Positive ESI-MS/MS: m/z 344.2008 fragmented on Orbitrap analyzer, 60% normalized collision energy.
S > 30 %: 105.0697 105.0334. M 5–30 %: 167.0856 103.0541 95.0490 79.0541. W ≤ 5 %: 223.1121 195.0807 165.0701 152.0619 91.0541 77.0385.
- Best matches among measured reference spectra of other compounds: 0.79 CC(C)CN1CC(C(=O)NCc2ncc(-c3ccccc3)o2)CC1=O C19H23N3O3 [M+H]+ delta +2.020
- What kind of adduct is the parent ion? [M+H]+
- Monoisotopic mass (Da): 343.1936
- What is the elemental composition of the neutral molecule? C24H25NO
- Do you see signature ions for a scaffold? 77.0385 = phenyl
- 2D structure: CC(c1ccccc1)N1CCC1C(O)(c1ccccc1)c1ccccc1
